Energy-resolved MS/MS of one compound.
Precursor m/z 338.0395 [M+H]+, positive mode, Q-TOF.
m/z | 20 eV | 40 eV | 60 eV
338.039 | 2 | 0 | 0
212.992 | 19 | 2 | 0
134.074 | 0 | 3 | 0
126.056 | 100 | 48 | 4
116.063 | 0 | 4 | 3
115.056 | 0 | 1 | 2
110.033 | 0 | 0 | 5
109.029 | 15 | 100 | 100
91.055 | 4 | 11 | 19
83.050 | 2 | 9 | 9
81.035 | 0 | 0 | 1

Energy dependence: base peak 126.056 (C6H8NO2+) at low CE -> 109.029 (C6H5O2+) at high CE.
Question: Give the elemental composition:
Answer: C15H16BrNO3
Question: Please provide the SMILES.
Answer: Cc1ccc(C(=O)NC(C)(CO)c2cccc(Br)c2)o1
Question: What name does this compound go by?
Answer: N-[2-(3-bromophenyl)-1-hydroxypropan-2-yl]-5-methylfuran-2-carboxamide
